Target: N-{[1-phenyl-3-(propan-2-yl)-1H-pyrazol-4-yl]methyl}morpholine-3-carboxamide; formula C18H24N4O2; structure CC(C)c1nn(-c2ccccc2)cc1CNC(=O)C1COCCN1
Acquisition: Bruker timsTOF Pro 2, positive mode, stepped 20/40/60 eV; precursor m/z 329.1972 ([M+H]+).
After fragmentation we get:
Tall [above 30% of base peak] | 199.1238, 329.1978
Medium [5-30%] | 157.0771, 187.1236, 130.0658, 86.0603, 117.0579, 128.0502
Collision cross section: 183.8
